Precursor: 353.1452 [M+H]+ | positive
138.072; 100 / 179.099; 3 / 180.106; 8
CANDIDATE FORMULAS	C24H17FN2 (+1.0 ppm), C16H21FN4O2S (+2.8 ppm), C11H19F3N8S (-7.5 ppm); 76 CHNOPSFCl formulas within 10 ppm
FORMULA	C16H21FN4O2S
PRECURSOR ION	C16H22FN4O2S+
FRAGMENTS	179.099 C10H12FN2+, 138.072 C8H9FN+
SMILES	CCCn1cnc(S(=O)(=O)N2CCN(c3ccc(F)cc3)CC2)c1
NAME	1-(4-fluorophenyl)-4-[(1-propyl-1H-imidazol-4-yl)sulfonyl]piperazine
INSTRUMENT	Bruker timsTOF Pro 2
COLLISION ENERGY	40 eV
CCS	180.8
